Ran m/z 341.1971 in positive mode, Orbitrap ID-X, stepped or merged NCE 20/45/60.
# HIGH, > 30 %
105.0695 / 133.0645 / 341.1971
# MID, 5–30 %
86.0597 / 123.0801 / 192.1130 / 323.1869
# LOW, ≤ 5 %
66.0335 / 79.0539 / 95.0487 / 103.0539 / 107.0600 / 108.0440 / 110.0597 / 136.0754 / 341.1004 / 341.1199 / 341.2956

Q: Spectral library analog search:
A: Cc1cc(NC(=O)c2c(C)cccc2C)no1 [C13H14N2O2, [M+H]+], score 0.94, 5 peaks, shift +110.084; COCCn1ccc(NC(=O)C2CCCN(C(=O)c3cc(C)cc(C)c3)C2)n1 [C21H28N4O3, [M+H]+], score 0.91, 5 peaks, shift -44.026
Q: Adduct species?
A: [M+H]+
Q: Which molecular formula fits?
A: C19H24N4O2
Q: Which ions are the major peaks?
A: 323.1869 C19H23N4O+; 133.0645 C9H9O+; 105.0695 C8H9+
Q: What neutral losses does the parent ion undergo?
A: H2O (water) to 323.1869
Q: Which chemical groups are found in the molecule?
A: amide; benzene ring; morpholine; pyrimidine
Q: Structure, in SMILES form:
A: Cc1ccc(C)c(C(=O)NCc2nc(C)cc(N3CCOCC3)n2)c1
